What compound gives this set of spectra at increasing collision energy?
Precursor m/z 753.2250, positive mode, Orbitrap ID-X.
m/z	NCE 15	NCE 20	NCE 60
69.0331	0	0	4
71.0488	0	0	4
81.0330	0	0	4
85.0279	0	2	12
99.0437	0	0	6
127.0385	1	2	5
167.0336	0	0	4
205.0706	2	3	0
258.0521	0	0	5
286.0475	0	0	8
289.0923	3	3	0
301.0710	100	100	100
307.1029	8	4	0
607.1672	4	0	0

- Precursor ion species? [M+H]+
- Major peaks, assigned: 301.0710 C16H13O6+; 85.0279 C4H5O2+
- What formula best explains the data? C34H40O19
- Structure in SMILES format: COc1cc(O)c2c(=O)c(OC3OC(COC(=O)CC(C)(O)CC(=O)O)C(OC4OC(C)C(O)C(O)C4O)C(O)C3O)c(-c3ccc(O)cc3)oc2c1
